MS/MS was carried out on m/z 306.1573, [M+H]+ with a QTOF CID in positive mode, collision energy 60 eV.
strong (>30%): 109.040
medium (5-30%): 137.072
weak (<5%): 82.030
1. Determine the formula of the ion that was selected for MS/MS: C14H20N5O3+
2. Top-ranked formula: C14H19N5O3
3. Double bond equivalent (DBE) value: 8
4. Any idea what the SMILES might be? CCn1cc(C(=O)NC2COCC2Oc2cn[nH]c2)c(C)n1
